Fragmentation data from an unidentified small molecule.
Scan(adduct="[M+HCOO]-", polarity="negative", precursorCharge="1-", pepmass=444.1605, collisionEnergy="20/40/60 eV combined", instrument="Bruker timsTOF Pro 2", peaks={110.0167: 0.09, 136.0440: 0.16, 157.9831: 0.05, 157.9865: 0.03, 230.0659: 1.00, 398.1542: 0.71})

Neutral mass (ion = [M+HCOO]-): 444.1605 - 44.9982 = 399.1623 Da.
Even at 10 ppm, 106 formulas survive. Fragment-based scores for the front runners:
C14H25N9OS2 -0.1 ppm, 100%
C21H23ClFN5 -0.8 ppm, 100%
C18H26FN3O4S -1.3 ppm, 100%
C15H24F3N3O6 +1.4 ppm, 100%
C21H25N3O3S +1.6 ppm, 100%
Tied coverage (C18H26FN3O4S / C14H25N9OS2). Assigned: C18H26FN3O4S | -1.3 ppm | RDBE 7
Annotated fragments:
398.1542 C18H25FN3O4S-, loss of formic acid from the adduct (CH2O2)
230.0659 C10H13FNO2S-, loss of C9H14N2O4
136.0440 C4H10NO2S-, loss of C15H17FN2O4
Substructures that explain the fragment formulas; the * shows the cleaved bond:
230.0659 *c1cc(S(=O)(=O)N(CC)CC)ccc1F
136.0440 *S(=O)(=O)N(CC)CC
The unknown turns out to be 5-(diethylsulfamoyl)-2-fluoro-N-[3-oxo-3-(pyrrolidin-1-yl)propyl]benzamide; its formula is C18H26FN3O4S and its SMILES is CCN(CC)S(=O)(=O)c1ccc(F)c(C(=O)NCCC(=O)N2CCCC2)c1.
